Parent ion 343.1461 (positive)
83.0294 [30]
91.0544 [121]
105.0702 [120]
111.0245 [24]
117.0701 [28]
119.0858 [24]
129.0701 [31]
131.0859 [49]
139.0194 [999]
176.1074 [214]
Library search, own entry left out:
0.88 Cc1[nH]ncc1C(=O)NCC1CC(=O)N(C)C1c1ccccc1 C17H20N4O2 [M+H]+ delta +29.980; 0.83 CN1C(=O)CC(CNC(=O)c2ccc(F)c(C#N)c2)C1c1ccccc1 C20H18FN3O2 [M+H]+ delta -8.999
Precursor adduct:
[M+H]+
Based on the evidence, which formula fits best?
C19H19FN2O3
Which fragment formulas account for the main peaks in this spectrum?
176.1074 C11H14NO+, 139.0194 C7H4FO2+, 131.0859 C10H11+, 105.0702 C8H9+, 91.0544 C7H7+
Fingerprint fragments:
91.0544 = benzyl/tropylium
Notes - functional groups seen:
amide; lactam; phenol; benzene ring; aryl fluoride
Enter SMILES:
CN1C(=O)CC(CNC(=O)c2ccc(O)cc2F)C1c1ccccc1
What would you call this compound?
2-fluoro-4-hydroxy-N-[(1-methyl-5-oxo-2-phenylpyrrolidin-3-yl)methyl]benzamide
Instrument:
Bruker timsTOF Pro 2
Collision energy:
40 eV
CCS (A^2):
181.4
